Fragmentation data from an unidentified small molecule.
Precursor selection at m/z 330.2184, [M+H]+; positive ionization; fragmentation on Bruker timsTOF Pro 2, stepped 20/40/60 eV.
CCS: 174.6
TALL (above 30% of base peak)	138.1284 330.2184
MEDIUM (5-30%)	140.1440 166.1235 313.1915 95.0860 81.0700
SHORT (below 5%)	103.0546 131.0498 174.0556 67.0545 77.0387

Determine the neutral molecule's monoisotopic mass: 329.2103. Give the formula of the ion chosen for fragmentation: C19H28N3O2+. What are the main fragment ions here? 313.1915 C19H25N2O2+; 166.1235 C10H16NO+; 140.1440 C9H18N+; 138.1284 C9H16N+; 131.0498 C9H7O+; 103.0546 C8H7+; 95.0860 C7H11+; 81.0700 C6H9+. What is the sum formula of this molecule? C19H27N3O2. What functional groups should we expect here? amide, urea, benzene ring, pyrrolidine. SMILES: NC(=O)c1cccc(CCNC(=O)N2CCC3(CCCCC3)C2)c1.
